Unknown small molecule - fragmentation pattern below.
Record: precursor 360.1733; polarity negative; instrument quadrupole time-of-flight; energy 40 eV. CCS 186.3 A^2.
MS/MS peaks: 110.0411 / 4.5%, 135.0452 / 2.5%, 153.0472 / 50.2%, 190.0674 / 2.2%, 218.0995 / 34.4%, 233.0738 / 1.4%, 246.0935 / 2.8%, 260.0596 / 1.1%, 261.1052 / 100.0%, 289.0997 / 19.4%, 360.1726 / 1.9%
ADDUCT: [M-H]-
NEUTRAL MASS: 361.1802
PRECURSOR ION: C19H23FN3O3-
FRAGMENTS: 261.1052 C14H14FN2O2-; 218.0995 C13H13FNO-; 153.0472 C7H6FN2O-
FORMULA: C19H24FN3O3
RDBE: 9
GROUPS: amide; benzene ring; pyrrolidine; aryl fluoride
SMILES: NC(=O)c1cc(NC(=O)C2CCCCC2C(=O)N2CCCC2)ccc1F
